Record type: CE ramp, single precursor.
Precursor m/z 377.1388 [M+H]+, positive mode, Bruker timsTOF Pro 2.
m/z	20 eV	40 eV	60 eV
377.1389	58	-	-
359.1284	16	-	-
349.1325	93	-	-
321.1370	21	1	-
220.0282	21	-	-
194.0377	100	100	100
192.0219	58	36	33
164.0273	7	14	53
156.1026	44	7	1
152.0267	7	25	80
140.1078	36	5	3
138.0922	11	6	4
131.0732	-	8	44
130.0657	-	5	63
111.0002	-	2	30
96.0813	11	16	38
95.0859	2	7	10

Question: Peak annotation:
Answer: 359.1284 C18H20ClN4O2+, 220.0282 C10H7ClN3O+, 156.1026 C8H14NO2+, 140.1078 C8H14NO+, 138.0922 C8H12NO+, 111.0002 C6H4Cl+, 96.0813 C6H10N+, 95.0859 C7H11+
Question: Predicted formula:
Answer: C18H21ClN4O3
Question: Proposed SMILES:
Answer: Cc1c(C(=O)N2CCCC(CCC(=O)O)C2)nnn1-c1ccccc1Cl
